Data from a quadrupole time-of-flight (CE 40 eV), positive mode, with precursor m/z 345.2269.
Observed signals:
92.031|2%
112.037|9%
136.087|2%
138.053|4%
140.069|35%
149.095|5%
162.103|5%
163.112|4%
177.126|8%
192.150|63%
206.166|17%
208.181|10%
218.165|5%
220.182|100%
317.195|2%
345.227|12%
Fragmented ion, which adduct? [M+H]+. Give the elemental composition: C17H27F3N4. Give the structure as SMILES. Cc1nc(N2CCCN(CC(F)(F)F)CC2)nc(C)c1CC(C)C.
